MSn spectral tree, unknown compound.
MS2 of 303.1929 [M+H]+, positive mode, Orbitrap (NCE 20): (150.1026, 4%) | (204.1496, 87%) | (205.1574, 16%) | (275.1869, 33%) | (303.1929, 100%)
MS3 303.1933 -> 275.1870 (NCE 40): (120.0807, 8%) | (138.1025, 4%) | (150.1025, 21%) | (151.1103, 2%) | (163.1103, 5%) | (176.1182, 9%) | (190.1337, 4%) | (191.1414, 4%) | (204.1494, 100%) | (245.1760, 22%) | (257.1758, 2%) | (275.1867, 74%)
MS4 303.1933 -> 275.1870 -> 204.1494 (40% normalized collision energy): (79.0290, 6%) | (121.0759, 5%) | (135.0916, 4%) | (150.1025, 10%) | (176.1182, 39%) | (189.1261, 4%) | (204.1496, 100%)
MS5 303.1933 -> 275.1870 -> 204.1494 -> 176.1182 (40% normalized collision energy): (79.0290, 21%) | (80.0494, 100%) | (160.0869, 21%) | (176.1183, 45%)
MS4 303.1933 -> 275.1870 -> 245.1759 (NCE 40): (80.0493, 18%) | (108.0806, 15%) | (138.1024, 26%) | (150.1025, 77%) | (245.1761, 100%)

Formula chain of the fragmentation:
C15H23N6O+ -(N2)-> C15H23N4O+ -(C3H5NO)-> C12H18N3+ -(C2H4)-> C10H14N3+
C15H23N6O+ -(N2)-> C15H23N4O+ -(CH2O)-> C14H21N4+
1. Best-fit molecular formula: C15H22N6O
2. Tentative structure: CC(C)c1nccc(N2CCCC(n3cc(CO)nn3)C2)n1
